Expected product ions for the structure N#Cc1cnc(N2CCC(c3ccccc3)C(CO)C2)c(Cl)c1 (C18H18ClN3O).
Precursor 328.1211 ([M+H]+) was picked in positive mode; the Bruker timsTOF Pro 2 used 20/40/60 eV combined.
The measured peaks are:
STRONG: [166.017 [C7H5ClN3+]	180.033 [C8H7ClN3+]	206.049 [C10H9ClN3+]	310.111 [C18H17ClN3+]	328.122 [C18H19ClN3O+]]
MEDIUM: [91.055 [C7H7+]	129.070 [C10H9+]	136.991 [C6H2ClN2+]]
CCS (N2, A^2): 177.5
